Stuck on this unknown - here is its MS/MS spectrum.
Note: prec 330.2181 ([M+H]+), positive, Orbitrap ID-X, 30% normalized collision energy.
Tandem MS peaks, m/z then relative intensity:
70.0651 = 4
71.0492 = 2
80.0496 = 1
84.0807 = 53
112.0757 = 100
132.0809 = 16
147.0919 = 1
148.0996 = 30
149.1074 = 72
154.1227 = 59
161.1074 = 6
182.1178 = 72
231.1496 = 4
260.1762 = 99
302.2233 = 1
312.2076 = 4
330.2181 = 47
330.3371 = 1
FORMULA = C19H27N3O2
SMILES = CCCC(=O)N1CCCC(C(=O)N2CCCC2c2ccncc2)C1
